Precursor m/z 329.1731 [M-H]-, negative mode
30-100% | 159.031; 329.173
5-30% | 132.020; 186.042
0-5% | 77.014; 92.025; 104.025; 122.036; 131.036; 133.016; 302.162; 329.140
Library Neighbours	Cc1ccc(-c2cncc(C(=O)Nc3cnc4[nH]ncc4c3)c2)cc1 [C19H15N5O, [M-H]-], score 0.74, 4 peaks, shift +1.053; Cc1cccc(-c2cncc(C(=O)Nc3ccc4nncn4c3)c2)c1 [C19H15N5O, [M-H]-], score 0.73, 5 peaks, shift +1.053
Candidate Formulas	C16H22N6O2 (-0.1 ppm), C21H24F2O (+2.6 ppm), C13H28F2N2O3S (+4.6 ppm); 16 CHNOPSFCl formulas within 5 ppm
Formula	C16H22N6O2
Neutral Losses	CHN (hydrogen cyanide) to 302.162
Smiles	COCC1(C)CCN(C(=O)Nc2cnn(-c3ncccn3)c2)CC1
Instrument	Orbitrap ID-X, MSn scans merged into one pseudo-MS2
Collision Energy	merged NCE 20/40/45/60
